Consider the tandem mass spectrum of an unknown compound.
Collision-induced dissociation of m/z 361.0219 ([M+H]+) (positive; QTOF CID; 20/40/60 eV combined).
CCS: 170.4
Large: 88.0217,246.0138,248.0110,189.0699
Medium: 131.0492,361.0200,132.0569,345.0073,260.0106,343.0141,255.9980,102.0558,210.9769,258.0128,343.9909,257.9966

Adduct [M+H]+ -> M = 361.0219 - 1.0073 = 360.0146 Da
Allowing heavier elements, C13H17BrN2O3S fits at +0.8 ppm (RDBE 6).
Main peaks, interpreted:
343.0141 C13H16BrN2O2S+, loss of water (H2O)
255.9980 C10H11BrNO2+, loss of C3H7NOS
246.0138 C9H13BrNO2+, loss of C4H5NOS
210.9769 C9H8BrO+, loss of C4H10N2O2S
189.0699 C7H13N2O2S+, loss of C6H5BrO
132.0569 C9H8O+, loss of C4H10BrN2O2S
131.0492 C9H7O+, loss of C4H11BrN2O2S
102.0558 C4H8NO2+, loss of C9H10BrNOS
88.0217 C3H6NS+, loss of C10H12BrNO3
The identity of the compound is O=C(NCC(O)COc1ccccc1Br)C1CSCN1, formula C13H17BrN2O3S.
